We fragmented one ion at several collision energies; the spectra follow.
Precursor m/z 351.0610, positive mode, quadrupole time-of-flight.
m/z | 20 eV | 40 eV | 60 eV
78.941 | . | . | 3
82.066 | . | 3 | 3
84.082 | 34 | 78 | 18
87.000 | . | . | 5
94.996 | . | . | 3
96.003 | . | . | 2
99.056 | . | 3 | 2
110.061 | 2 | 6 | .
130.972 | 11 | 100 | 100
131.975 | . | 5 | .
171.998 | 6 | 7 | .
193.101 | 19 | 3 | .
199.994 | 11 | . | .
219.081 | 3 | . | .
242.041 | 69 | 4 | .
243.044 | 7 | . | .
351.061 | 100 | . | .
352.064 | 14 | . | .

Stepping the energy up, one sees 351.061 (C13H20ClN2O3S2+) lose its lead to 130.972 (C5H4ClS+).
1. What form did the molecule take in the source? [M+H]+
2. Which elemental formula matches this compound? C13H19ClN2O3S2
3. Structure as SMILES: CCS(=O)(=O)NC1CCN(C(=O)Cc2ccc(Cl)s2)CC1
4. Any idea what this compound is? N-{1-[2-(5-chlorothiophen-2-yl)acetyl]piperidin-4-yl}ethane-1-sulfonamide
